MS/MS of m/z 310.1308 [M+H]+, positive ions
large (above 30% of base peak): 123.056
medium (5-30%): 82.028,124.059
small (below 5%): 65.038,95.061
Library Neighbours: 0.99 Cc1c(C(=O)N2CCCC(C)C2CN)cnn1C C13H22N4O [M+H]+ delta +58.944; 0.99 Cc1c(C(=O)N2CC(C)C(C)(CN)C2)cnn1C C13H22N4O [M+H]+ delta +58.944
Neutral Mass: 309.1226
Formula: C16H15N5O2
Fragments: 123.056 C6H7N2O+
Smiles: Cc1c(C(=O)Nc2cccc(Oc3cnccn3)c2)cnn1C
Instrument: Bruker timsTOF Pro 2
Collision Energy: 60 eV
Ccs: 172.0
